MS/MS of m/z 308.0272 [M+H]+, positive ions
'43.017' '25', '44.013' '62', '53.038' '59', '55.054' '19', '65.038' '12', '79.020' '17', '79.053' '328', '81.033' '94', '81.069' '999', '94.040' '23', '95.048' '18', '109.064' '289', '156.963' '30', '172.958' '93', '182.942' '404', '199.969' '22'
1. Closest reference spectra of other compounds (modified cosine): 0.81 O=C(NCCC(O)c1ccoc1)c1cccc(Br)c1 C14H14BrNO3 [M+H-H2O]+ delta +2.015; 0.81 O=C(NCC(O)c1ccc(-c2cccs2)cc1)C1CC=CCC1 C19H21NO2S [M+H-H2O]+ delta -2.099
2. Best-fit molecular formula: C14H14BrNO2
3. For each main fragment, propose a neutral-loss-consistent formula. 182.942 C7H4BrO+; 109.064 C7H9O+; 81.069 C6H9+; 81.033 C5H5O+; 79.053 C6H7+; 53.038 C4H5+; 44.013 CH2NO+
4. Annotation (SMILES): C(c1ccoc1)C(C)NC(=O)c1cccc(Br)c1
5. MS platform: Orbitrap ID-X
6. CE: NCE 60
